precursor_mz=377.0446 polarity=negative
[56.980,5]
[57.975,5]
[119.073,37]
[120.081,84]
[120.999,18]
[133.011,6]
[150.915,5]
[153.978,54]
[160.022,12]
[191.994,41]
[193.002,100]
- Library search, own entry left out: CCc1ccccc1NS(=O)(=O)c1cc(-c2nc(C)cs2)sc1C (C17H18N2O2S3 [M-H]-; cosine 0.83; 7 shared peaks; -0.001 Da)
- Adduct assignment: [M-H]-
- Top-ranked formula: C17H18N2O2S3
- Major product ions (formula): 193.002 C9H7NS2-, 191.994 C9H6NS2-, 120.081 C8H10N-
- Candidate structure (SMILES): Cc1cc(C)cc(NS(=O)(=O)c2cc(-c3nc(C)cs3)sc2C)c1
- Molecule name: N-(3,5-dimethylphenyl)-2-methyl-5-(4-methyl-1,3-thiazol-2-yl)thiophene-3-sulfonamide
- Instrument: Orbitrap ID-X
- Collision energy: NCE 60%
